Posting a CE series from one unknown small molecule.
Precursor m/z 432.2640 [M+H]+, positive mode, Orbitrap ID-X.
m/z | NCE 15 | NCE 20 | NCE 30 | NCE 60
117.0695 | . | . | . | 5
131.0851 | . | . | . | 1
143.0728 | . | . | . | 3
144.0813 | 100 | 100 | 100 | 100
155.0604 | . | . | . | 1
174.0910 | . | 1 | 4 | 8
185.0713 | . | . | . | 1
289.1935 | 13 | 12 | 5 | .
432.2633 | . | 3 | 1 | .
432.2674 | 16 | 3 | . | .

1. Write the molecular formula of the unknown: C27H33N3O2
2. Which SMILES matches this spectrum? CC(C)CCNC(=O)C1(C)CCc2ccccc2C(=O)N1CCc1c[nH]c2ccccc12
